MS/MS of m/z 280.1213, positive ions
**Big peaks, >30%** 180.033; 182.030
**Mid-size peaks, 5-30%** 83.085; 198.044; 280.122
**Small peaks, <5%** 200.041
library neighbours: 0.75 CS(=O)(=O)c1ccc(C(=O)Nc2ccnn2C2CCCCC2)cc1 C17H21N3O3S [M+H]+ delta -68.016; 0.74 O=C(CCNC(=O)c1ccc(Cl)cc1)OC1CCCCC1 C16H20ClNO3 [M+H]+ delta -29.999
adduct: [M+H]+
formula: C14H18ClN3O
rdbe: 7
smiles: CC(C)CC1COCCN1c1ncc(C#N)cc1Cl
instrument: Bruker timsTOF Pro 2
collision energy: 20 eV
ccs: 163.2
